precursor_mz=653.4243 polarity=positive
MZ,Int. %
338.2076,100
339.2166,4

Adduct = [2M+Na]+
Neutral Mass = 315.2171
Formula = C16H25N7
Instrument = Bruker timsTOF Pro 2
Collision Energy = stepped 20/40/60 eV
Ccs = 237.8
